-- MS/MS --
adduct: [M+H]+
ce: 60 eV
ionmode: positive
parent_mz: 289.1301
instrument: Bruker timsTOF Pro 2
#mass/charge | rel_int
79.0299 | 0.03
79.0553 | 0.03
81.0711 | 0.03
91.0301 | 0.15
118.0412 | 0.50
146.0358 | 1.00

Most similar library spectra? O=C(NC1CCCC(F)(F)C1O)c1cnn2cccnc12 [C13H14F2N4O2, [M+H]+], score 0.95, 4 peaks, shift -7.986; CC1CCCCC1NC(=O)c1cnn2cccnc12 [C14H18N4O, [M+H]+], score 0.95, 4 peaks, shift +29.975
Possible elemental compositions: C9H19F3N4OS (-1.2 ppm), C14H16N4O3 (+2.0 ppm), C8H17N8O2P (+5.6 ppm), C14H16F4N2 (-7.4 ppm); 29 CHNOPSFCl formulas within 10 ppm
Formula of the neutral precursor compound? C14H16N4O3
Fragmentation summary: 146.0358 C7H4N3O+, 118.0412 C6H4N3+, 81.0711 C6H9+, 79.0553 C6H7+
Precursor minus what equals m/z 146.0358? C7H13NO2
Structural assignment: C1CCCC(NC(=O)c2cnn3cccnc23)C1C(=O)O
Which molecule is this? rac-(1R,2S)-2-{pyrazolo[1,5-a]pyrimidine-3-amido}cyclohexane-1-carboxylic acid
